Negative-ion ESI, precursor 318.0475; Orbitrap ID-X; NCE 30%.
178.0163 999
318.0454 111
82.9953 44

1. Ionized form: [M-H]-
2. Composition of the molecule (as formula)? C15H14ClN3OS
3. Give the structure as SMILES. OC(CCNc1ncnc2ccc(Cl)cc12)c1ccsc1
